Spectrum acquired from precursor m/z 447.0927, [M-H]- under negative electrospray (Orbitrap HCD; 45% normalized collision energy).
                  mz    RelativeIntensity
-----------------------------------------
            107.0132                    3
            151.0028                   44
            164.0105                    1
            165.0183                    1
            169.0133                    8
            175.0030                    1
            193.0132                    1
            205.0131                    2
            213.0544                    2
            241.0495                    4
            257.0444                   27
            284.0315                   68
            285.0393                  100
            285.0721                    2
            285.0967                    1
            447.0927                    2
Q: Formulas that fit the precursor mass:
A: C21H20O11 (-1.3 ppm), C23H14F6N2O (-2.4 ppm), C23H15ClF2N6 (-3.4 ppm), C13H12F4N10O4 (+4.6 ppm), C15H24ClF2N2O7P (+4.9 ppm); 173 CHNOPSFCl formulas within 5 ppm
Q: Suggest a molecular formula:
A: C21H20O11
Q: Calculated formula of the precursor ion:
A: C21H19O11-
Q: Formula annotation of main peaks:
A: 285.0393 C15H9O6-; 284.0315 C15H8O6-; 257.0444 C14H9O5-; 241.0495 C14H9O4-; 151.0028 C7H3O4-
Q: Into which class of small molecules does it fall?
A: Flavonoid glycosides
Q: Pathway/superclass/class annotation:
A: Shikimates and Phenylpropanoids / Flavonoids / Flavonols
Q: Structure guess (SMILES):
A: O=c1c(O)c(-c2ccc(O)cc2)oc2cc(OC3OC(CO)C(O)C(O)C3O)cc(O)c12
Q: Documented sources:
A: Sedum sarmentosum, Maclura pomifera and 30 more
